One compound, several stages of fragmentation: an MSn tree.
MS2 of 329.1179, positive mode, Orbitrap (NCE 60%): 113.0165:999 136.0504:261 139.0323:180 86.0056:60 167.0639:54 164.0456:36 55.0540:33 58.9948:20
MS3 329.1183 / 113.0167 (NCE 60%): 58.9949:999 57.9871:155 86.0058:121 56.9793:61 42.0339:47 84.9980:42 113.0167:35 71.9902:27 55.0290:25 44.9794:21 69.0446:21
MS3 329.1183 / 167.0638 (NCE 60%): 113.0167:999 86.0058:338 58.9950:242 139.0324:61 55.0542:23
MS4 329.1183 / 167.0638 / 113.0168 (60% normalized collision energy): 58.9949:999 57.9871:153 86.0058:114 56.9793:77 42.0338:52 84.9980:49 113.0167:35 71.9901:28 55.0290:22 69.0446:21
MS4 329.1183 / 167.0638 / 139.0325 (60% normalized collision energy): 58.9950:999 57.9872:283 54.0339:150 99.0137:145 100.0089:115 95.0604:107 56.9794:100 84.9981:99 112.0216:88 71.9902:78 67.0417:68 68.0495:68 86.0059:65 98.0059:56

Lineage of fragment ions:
C15H17N6OS+, minus C11H12N4O gives C4H5N2S+
C15H17N6OS+, minus C7H6N4O gives C8H11N2S+, minus C4H6 gives C4H5N2S+
C15H17N6OS+, minus C7H6N4O gives C8H11N2S+, minus C2H4 gives C6H7N2S+
{"adduct": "[M+H]+", "formula": "C15H16N6OS", "smiles": "O=C(NC1CCN(c2nccs2)CC1)c1ccc2[nH]cnc2n1"}
